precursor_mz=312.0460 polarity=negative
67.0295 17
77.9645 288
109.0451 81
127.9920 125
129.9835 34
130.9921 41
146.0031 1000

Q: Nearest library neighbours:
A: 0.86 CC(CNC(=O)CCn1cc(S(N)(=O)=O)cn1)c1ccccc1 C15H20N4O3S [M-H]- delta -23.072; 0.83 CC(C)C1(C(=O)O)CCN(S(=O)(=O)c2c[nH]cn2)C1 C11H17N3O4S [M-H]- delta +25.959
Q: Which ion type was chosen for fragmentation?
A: [M-H]-
Q: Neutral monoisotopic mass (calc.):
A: 313.0533
Q: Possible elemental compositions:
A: C12H12FN3O4S (+0.1 ppm), C10H11F4N3O2S (+7.9 ppm), C10H15ClF2N3O2P (-8.2 ppm); 69 CHNOPSFCl formulas within 10 ppm
Q: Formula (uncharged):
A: C12H12FN3O4S
Q: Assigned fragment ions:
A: 146.0031 C3H4N3O2S-, 127.9920 C3H2N3OS-, 77.9645 NO2S-
Q: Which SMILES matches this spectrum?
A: O=C(O)c1cn[nH]c1S(=O)(=O)NCCc1ccccc1F
Q: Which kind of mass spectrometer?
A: Bruker timsTOF Pro 2
Q: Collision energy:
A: 40 eV
Q: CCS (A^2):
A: 174.9
